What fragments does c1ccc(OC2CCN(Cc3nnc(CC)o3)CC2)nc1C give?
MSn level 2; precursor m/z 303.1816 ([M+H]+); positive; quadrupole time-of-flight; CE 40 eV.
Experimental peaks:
96.0815 100
139.0872 12
140.0835 11
110.0607 6
124.0767 4
162.0917 4
194.1298 3
CCS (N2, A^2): 167.1
